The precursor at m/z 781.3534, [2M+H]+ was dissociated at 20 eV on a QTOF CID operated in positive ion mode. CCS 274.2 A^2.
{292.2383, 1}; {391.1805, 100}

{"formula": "C19H26N4O3S"}
